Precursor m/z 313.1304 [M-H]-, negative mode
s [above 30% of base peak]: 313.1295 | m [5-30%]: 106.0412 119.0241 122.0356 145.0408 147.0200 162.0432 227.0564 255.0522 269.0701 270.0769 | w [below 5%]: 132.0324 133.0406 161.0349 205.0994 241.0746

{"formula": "C16H18N4O3", "fragments": "270.0769 C13H10N4O3-, 269.0701 C13H9N4O3-, 255.0522 C12H7N4O3-, 241.0746 C12H9N4O2-, 227.0564 C11H7N4O2-, 162.0432 C8H6N2O2-, 161.0349 C8H5N2O2-, 145.0408 C8H5N2O-", "groups": "methoxy; benzene ring; pyrazole", "smiles": "CCCOc1ccc(-c2noc(-c3cc(C)[nH]n3)n2)cc1OC", "instrument": "Bruker timsTOF Pro 2", "collision_energy": "stepped 20/40/60 eV", "ccs": "199.5"}
